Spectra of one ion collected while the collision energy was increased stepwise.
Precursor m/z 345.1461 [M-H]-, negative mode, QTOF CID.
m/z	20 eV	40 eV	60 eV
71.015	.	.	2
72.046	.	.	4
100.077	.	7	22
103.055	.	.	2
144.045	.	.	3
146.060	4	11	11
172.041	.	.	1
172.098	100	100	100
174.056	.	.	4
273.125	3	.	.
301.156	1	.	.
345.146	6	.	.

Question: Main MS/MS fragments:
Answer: 172.098 C8H14NO3-, 146.060 C9H8NO-, 100.077 C5H10NO-
Question: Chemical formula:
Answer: C18H22N2O5
Question: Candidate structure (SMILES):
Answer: O=C(O)CCN(C(=O)C1CNC(=O)c2ccccc21)C1CCOCC1
Question: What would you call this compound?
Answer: 3-[N-(oxan-4-yl)-1-(1-oxo-1,2,3,4-tetrahydroisoquinolin-4-yl)formamido]propanoic acid
